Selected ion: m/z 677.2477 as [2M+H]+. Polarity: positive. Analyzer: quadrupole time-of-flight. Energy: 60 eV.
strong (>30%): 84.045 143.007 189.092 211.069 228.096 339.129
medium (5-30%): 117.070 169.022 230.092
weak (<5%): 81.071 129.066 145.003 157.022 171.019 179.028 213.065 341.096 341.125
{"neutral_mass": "338.1197", "formula": "C17H20ClFN2O2", "fragments": "129.066 C5H9N2O2+, 84.045 C4H6NO+, 81.071 C6H9+", "smiles": "O=C1CCC(C(=O)NCC2(c3cccc(Cl)c3F)CCCC2)N1"}
